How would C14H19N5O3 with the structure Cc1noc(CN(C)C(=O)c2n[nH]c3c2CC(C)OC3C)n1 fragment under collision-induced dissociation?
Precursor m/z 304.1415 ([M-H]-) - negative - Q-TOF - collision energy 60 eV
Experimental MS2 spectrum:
91.0181 = 9; 95.0607 = 15; 105.0454 = 17; 106.0413 = 9; 106.0517 = 17; 107.0606 = 100; 108.0325 = 8; 110.0354 = 10; 132.0567 = 10; 146.0345 = 12; 148.0510 = 9; 176.0827 = 16
CCS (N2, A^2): 257.0
